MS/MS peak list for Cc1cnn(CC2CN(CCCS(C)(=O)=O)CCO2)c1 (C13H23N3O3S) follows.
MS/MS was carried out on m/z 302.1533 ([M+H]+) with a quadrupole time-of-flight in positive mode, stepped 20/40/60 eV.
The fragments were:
Small: [140.108 [C8H14NO+] 109.077 [C6H9N2+] 164.075 [C6H14NO2S+] 83.062 [C4H7N2+] 94.066 [C6H8N+]]
Medium: [139.087 [C7H11N2O+] 121.077 [C7H9N2+] 121.032 [C4H9O2S+] 95.061 [C5H7N2+] 220.101 [C9H18NO3S+]]
Large: [302.154 [C13H24N3O3S+]]
CCS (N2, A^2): 169.2
